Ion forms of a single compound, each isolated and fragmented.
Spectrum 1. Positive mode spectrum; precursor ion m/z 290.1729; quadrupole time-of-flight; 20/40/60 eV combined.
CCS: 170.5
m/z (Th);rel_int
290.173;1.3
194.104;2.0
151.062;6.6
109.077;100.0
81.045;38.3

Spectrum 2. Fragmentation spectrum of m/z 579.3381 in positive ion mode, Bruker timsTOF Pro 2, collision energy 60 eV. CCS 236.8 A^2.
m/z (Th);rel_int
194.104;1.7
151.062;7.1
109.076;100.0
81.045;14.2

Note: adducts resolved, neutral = 289.1656 from 290.1729 as [M+H]+, 289.1654 from 579.3381 as [2M+H]+.
Identify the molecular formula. C13H19N7O
Base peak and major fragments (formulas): from the [2M+H]+ precursor, 151.062 C6H7N4O+; 109.076 C6H9N2+; 81.045 C4H5N2+
Give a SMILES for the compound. CCn1cc(CN(C)C(=O)c2nc3n(n2)CCCN3)cn1
